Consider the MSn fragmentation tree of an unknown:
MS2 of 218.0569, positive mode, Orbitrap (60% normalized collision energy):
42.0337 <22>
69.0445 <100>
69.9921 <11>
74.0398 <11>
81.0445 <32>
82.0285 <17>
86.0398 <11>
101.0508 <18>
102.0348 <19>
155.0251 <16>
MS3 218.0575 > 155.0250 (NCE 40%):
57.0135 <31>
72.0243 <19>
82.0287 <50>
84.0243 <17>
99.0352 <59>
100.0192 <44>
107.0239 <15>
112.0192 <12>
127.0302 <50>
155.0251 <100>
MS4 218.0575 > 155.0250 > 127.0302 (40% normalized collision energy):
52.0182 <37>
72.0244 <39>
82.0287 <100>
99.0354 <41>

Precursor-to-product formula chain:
C7H9FN3O4+ -(CH5NO2)-> C6H4FN2O2+ -(CO)-> C5H4FN2O+
Question: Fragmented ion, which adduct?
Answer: [M+H]+
Question: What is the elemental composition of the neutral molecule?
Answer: C7H8FN3O4
Question: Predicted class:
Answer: Carboxylic acids and derivatives / Amino acids, peptides, and analogues
Question: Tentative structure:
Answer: NC(Cn1cc(F)c(=O)[nH]c1=O)C(=O)O
Question: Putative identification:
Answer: (S)-(-)-5-fluorowillardiine
